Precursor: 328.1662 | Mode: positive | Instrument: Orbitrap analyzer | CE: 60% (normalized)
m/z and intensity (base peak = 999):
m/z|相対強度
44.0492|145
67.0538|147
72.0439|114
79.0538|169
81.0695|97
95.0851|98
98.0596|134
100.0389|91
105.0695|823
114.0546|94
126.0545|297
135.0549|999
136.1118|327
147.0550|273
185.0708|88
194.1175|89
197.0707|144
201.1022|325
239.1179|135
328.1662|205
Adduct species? [M+H]+. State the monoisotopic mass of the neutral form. 327.1583. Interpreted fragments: 201.1022 C12H13N2O+, 147.0550 C8H7N2O+, 136.1118 C9H14N+, 135.0549 C7H7N2O+, 126.0545 C6H8NO2+, 105.0695 C8H9+, 79.0538 C6H7+, 67.0538 C5H7+. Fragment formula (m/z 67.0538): C5H7+. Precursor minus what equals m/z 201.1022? C6H9NO2. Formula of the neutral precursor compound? C18H21N3O3. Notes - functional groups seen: lactam; aniline nitrogen; benzene ring; piperidine; morpholine; pyrrolidine. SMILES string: CN1CC2(CC3CCC(C2)N3c2nc3ccccc3o2)OCC1=O.
